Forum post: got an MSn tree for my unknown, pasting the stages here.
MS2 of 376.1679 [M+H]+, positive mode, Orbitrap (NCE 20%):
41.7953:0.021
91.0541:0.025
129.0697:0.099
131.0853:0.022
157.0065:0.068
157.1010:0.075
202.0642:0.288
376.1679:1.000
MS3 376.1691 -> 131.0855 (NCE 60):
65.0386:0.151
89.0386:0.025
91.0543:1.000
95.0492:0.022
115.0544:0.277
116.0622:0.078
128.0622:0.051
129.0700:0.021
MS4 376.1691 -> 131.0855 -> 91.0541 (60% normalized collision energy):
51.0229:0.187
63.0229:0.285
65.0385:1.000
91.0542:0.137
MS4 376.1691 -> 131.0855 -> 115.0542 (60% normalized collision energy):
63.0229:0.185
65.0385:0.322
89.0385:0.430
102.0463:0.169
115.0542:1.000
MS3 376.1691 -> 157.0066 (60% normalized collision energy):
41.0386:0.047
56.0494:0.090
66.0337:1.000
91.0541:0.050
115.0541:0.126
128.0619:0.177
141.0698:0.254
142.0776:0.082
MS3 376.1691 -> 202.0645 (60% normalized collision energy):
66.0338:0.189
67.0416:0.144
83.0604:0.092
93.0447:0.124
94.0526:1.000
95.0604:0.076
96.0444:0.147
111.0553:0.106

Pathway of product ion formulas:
C19H26N3O3S+ -(C9H15N3O3S)-> C10H11+ -(C3H4)-> C7H7+
C19H26N3O3S+ -(C9H15N3O3S)-> C10H11+ -(CH4)-> C9H7+
C19H26N3O3S+ -(C14H21NO)-> C5H5N2O2S+
C19H26N3O3S+ -(C12H14O)-> C7H12N3O2S+
{"formula": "C19H25N3O3S", "smiles": "CN(C)S(=O)(=O)c1ccc(NCC2(c3ccccc3)CCOCC2)nc1"}
